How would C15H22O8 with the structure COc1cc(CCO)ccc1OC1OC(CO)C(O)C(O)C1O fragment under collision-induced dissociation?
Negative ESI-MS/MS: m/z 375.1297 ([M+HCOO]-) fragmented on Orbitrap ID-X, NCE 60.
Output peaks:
strong (>30%): 44.9978
medium (5-30%): 152.0474
weak (<5%): 108.0212 152.0114
